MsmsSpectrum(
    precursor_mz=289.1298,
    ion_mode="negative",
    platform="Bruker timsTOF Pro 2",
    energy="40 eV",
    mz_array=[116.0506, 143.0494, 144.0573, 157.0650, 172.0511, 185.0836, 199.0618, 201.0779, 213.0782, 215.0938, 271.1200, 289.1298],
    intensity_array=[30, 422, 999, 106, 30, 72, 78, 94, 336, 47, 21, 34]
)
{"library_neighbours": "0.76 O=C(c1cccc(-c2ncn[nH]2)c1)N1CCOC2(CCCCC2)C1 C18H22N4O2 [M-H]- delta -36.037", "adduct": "[M-H]-", "neutral_mass": "290.1379", "formula": "C14H18N4O3", "rdbe": "8", "groups": "amide; alcohol; methoxy; benzene ring", "smiles": "C(O)(COC)CN(C)C(=O)c1ccc(-c2ncn[nH]2)cc1"}
